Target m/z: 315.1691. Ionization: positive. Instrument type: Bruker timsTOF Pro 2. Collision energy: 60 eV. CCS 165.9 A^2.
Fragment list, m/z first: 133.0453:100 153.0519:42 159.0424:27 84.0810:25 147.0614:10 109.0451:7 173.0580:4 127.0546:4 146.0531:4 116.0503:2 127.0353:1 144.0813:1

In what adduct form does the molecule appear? [M+H]+
How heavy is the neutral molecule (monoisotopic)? 314.1606
Precursor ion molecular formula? C16H22F3N2O+
Dominant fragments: 173.0580 C9H8F3+; 159.0424 C8H6F3+; 133.0453 C9H6F+; 109.0451 C7H6F+; 84.0810 C5H10N+
m/z 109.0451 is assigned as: C7H6F+
Determine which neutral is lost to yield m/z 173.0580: C7H14N2O
What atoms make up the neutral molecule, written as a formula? C16H21F3N2O
What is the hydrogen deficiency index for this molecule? 6
What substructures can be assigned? amide, primary amine, benzene ring, pyrrolidine, trifluoromethyl
Structure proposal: CC(CC(=O)N1CCCC1CN)c1ccccc1C(F)(F)F
